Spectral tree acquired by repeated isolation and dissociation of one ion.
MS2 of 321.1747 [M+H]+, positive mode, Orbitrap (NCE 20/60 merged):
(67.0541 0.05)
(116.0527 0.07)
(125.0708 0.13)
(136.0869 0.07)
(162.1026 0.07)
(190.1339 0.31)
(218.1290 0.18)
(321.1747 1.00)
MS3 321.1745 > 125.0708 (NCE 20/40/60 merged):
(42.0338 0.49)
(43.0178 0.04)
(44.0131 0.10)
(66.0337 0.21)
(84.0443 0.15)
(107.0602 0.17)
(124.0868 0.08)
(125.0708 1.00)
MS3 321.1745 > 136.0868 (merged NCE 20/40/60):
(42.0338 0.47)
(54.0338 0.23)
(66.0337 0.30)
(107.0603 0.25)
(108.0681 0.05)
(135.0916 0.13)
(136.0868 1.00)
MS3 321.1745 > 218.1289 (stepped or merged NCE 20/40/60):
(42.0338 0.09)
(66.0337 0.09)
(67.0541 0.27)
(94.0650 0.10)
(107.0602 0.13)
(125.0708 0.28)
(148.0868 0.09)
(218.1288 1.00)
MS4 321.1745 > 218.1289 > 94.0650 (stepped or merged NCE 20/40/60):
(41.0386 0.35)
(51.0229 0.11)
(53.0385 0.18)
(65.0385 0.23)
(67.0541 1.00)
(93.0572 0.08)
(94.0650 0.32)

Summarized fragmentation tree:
C16H25N4OS+ -(C10H16N2S)-> C6H9N2O+
C16H25N4OS+ -(C9H15NOS)-> C7H10N3+
C16H25N4OS+ -(C4H9NS)-> C12H16N3O+ -(C6H8N2O)-> C6H8N+
Q: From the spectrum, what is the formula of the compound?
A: C16H24N4OS
Q: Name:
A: 4-[1-(2,6-dimethylpyrimidin-4-yl)piperidine-3-carbonyl]thiomorpholine
Q: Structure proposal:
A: c1c(C)nc(C)nc1N1CCCC(C(=O)N2CCSCC2)C1
